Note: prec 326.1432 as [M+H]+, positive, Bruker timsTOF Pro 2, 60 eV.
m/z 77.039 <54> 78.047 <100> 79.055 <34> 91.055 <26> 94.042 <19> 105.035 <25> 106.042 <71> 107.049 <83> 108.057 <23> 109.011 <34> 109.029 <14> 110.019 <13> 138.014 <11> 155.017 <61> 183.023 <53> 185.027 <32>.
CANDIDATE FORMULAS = C11H18F3N5O3 (-0.8 ppm), C16H23NO4S (+3.5 ppm), C17H16FN5O (+6.3 ppm), C17H24FNS2 (+7.7 ppm); 37 CHNOPSFCl formulas within 10 ppm
FORMULA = C16H23NO4S
FRAGMENTS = 185.027 C8H9O3S+, 155.017 C7H7O2S+, 109.011 C6H5S+, 107.049 C7H7O+, 106.042 C7H6O+, 79.055 C6H7+, 78.047 C6H6+, 77.039 C6H5+
DIAGNOSTIC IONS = 77.039 = phenyl
SMILES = CN(C(=O)COc1ccc(S(C)(=O)=O)cc1)C1CCCCC1
